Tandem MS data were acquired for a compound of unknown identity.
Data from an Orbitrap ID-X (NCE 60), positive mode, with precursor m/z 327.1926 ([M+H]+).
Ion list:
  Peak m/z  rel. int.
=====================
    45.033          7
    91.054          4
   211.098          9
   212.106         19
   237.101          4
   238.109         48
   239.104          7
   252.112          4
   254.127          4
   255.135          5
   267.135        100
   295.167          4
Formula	C17H22N6O
Smiles	n1(C)ncc2c(Nc3ccccc3C)nc(NCCCOC)nc21
